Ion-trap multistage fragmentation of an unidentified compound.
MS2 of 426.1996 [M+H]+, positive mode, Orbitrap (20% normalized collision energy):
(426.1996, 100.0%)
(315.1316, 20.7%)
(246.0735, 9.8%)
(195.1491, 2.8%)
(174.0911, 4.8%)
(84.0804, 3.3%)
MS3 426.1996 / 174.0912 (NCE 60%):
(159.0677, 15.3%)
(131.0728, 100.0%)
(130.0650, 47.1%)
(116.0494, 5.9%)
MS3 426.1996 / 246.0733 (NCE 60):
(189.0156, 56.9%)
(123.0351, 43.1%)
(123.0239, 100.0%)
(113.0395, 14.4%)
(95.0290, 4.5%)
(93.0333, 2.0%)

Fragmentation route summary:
C21H27F3N3O3+, minus C10H15F3N2O2 gives C11H12NO+
C21H27F3N3O3+, minus C10H16N2O gives C11H11F3NO2+
Proposed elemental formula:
C21H26F3N3O3
Which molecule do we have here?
1-(CYCLOPROPYLMETHYL)-3-{4-[2-(TRIFLUOROMETHOXY)BENZOYL]-1,4-DIAZEPAN-1-YL}PYRROLIDIN-2-ONE
Enter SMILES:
O=C(c1ccccc1OC(F)(F)F)N1CCCN(C2CCN(CC3CC3)C2=O)CC1
